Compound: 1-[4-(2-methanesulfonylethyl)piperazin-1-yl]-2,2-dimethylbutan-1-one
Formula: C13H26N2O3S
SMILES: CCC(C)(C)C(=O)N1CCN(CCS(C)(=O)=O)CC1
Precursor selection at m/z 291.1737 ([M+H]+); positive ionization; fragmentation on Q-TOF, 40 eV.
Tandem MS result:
# +++ [30-100%]
99.092 [C5H11N2+],71.086 [C5H11+],193.101 [C7H17N2O2S+]
# ++ [5-30%]
113.108 [C6H13N2+],150.059 [C5H12NO2S+],87.092 [C4H11N2+],84.068 [C4H8N2+],70.065 [C4H8N+]
# + [0-5%]
86.083 [C4H10N2+],195.098,85.076 [C4H9N2+],83.060 [C4H7N2+],84.080 [C5H10N+]
Collision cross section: 171.0
